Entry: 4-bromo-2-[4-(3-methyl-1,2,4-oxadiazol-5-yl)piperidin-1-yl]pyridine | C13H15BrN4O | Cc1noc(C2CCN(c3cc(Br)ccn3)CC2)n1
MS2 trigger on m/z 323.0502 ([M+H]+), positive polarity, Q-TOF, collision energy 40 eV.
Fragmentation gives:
239.018;100, 184.972;51, 267.015;32, 266.029;29, 210.987;22, 323.051;21, 197.980;19, 282.025;16, 249.003;8, 196.972;7, 182.956;7, 157.961;6, 156.953;6, 170.969;5, 186.975;5
CCS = 168.4
